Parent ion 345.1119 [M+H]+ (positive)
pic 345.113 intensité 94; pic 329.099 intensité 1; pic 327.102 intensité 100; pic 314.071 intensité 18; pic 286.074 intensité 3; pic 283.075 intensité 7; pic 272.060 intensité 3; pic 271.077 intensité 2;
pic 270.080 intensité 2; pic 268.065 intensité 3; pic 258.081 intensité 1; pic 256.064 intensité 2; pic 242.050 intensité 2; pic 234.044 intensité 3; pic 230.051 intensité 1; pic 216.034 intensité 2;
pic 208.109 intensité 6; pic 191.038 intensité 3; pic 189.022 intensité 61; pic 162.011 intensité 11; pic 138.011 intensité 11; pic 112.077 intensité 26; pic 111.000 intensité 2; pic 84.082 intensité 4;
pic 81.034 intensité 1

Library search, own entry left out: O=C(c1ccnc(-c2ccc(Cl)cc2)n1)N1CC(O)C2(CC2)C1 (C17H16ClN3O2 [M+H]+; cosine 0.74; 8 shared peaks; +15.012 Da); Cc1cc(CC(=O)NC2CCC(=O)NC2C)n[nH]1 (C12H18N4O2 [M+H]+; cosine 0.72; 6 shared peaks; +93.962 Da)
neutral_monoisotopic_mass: 344.1040
Formulas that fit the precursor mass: C17H17ClN4O2 (+1.8 ppm), C9H21ClN6O4S (+3.7 ppm), C10H20N2O11 (-6.1 ppm); 93 CHNOPSFCl formulas within 10 ppm
Formula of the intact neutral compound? C17H17ClN4O2
For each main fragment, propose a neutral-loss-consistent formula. 327.102 C17H16ClN4O+; 189.022 C10H6ClN2+; 112.077 C6H10NO+
Substructure-indicative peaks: 84.082 = tetrahydropyridinium (piperidine type)
How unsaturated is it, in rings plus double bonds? 11
2D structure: CN1CC(NC(=O)c2ccnc(-c3ccc(Cl)cc3)n2)CCC1=O
Instrument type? Bruker timsTOF Pro 2
Which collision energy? stepped 20/40/60 eV
CCS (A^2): 189.3
